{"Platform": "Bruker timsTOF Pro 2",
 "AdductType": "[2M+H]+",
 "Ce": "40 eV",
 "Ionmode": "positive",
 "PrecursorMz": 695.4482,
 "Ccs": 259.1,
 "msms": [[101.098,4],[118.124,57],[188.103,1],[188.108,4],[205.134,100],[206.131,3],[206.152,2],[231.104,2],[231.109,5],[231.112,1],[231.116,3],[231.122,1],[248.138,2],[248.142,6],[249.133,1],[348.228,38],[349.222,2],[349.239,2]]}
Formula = C19H29N3O3
Fragments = 348.228 C19H30N3O3+, 205.134 C12H17N2O+, 118.124 C6H16NO+
Smiles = CC(C)C(C)(CO)NC(=O)NC1CCN(C(=O)c2ccccc2)CC1
Name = 1-(1-benzoylpiperidin-4-yl)-3-(1-hydroxy-2,3-dimethylbutan-2-yl)urea
